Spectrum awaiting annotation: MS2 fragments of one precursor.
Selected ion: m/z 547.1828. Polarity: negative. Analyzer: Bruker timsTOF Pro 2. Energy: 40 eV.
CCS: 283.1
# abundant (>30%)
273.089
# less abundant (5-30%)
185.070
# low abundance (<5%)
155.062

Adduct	[2M-H]-
Formula	C14H14N2O4
Smiles	O=C(O)C1CN(C(=O)c2ccc3[nH]ccc3c2)CCO1
Name	4-(1H-indole-5-carbonyl)morpholine-2-carboxylic acid
